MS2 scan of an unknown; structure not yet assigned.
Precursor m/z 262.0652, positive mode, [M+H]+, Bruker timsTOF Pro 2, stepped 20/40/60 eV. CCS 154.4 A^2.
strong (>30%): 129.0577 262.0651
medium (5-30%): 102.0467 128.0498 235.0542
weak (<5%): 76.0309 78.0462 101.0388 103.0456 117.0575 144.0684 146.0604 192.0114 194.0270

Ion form [M+H]+; neutral M computed as 262.0652 - 1.0073 = 261.0579.
At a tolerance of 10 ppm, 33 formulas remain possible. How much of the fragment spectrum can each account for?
C12H8F5N +0.9 ppm, 93%
C10H5F2N7 +1.8 ppm, 93%
C7H6F3N7O -2.6 ppm, 86%
C12H11N3O2S +2.8 ppm, 99%
Only C12H11N3O2S explains m/z 192.0114, assigning it to C9H6NO2S+; C12H8F5N does not.
Formula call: C12H11N3O2S | +2.8 ppm | RDBE 9
Given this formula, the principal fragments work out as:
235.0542 C11H11N2O2S+, loss of hydrogen cyanide (CHN)
129.0577 C9H7N+, loss of C3H5N2O2S
128.0498 C9H6N+, loss of C3H6N2O2S
Pieces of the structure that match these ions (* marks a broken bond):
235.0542 *C(C)NS(=O)(=O)c1cccc2ncccc12
129.0577 *c1cccc2ncccc12
128.0498 *c1cccc2ncccc12
Our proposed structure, CC(C#N)NS(=O)(=O)c1cccc2ncccc12, matches the formula C12H11N3O2S.
